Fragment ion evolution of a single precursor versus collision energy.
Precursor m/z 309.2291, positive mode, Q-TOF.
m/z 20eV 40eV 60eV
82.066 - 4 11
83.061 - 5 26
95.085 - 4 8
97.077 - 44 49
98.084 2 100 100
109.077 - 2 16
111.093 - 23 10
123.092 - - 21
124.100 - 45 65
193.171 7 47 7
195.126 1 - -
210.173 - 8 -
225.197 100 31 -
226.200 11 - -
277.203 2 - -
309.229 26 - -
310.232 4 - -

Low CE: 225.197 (C13H25N2O+) most intense. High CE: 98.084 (C5H10N2+) most intense.
Adduct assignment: [M+H]+. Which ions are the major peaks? 225.197 C13H25N2O+; 193.171 C12H21N2+; 124.100 C7H12N2+; 123.092 C7H11N2+; 111.093 C6H11N2+; 109.077 C6H9N2+; 98.084 C5H10N2+; 97.077 C5H9N2+. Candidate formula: C16H28N4O2. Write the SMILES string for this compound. COC(CN1CCN(C)C(c2nc(C)no2)C1)C1CCCC1. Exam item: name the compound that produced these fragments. 4-(2-cyclopentyl-2-methoxyethyl)-1-methyl-2-(3-methyl-1,2,4-oxadiazol-5-yl)piperazine.
